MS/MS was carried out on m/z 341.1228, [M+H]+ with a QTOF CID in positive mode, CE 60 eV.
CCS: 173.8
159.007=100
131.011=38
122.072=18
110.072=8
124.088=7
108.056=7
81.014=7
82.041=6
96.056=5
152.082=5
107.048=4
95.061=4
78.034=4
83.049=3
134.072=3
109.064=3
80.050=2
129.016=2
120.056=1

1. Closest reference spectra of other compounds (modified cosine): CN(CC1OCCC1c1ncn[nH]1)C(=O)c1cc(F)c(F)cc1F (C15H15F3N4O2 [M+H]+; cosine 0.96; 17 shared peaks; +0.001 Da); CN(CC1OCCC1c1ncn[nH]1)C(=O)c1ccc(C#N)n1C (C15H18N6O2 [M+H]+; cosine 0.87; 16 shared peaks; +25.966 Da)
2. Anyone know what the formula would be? C15H15F3N4O2
3. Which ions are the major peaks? 131.011 C6H2F3+, 122.072 C6H8N3+, 110.072 C5H8N3+, 108.056 C5H6N3+, 96.056 C4H6N3+
4. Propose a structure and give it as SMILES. CN(CC1OCCC1c1ncn[nH]1)C(=O)c1ccc(F)c(F)c1F
